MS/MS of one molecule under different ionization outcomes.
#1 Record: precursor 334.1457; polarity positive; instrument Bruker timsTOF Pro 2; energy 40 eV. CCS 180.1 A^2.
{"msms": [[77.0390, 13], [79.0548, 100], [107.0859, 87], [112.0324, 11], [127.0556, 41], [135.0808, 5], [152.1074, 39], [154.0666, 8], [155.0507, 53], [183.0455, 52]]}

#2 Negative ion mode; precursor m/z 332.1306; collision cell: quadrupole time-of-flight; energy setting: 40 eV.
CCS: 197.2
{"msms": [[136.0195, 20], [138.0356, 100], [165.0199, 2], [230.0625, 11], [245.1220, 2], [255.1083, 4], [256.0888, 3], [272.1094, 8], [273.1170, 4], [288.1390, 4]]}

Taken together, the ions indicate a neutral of 333.1384 from 334.1457 as [M+H]+, 333.1379 from 332.1306 as [M-H]-.
{"formula": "C18H20FNO4", "fragments": "from the [M-H]- precursor, 288.1390 C17H19FNO2-, 273.1170 C16H16FNO2-, 272.1094 C16H15FNO2-, 230.0625 C13H9FNO2-, 138.0356 C7H5FNO-", "smiles": "COc1ccc(C(NC(=O)C2CC3C=CC2CC3)C(=O)O)cc1F"}
